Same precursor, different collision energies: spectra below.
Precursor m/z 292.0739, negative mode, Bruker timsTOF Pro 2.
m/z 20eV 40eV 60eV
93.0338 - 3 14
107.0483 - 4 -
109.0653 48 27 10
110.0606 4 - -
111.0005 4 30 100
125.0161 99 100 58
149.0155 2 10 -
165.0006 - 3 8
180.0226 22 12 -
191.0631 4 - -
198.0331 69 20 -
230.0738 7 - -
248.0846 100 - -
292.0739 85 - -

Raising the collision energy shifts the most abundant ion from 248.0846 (C14H15ClNO-) to 111.0005 (C6H4Cl-).
- Anyone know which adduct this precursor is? [M-H]-
- Label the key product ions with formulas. 248.0846 C14H15ClNO-; 198.0331 C9H9ClNO2-; 180.0226 C9H7ClNO-; 125.0161 C7H6Cl-; 111.0005 C6H4Cl-; 109.0653 C7H9O-; 93.0338 C6H5O-
- Identify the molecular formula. C15H16ClNO3
- Report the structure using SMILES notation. c1cc(Cl)ccc1CN(CC(=O)O)C(=O)C1CC=CC1
